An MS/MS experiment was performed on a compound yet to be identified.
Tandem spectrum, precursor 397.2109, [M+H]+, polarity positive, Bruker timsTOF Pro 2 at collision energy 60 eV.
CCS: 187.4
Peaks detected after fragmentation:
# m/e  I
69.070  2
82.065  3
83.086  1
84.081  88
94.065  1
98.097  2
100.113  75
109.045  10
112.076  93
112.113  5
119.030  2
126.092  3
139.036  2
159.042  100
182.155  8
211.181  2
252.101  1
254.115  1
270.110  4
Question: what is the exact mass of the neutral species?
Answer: 396.2025
Question: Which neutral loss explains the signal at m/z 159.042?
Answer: C13H22N2O2
Question: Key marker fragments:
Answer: 84.081 = tetrahydropyridinium (piperidine type)
Question: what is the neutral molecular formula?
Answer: C21H27F3N2O2
Question: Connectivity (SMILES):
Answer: CC1CCN(C(=O)C2CCCN(C(=O)Cc3cccc(C(F)(F)F)c3)C2)CC1
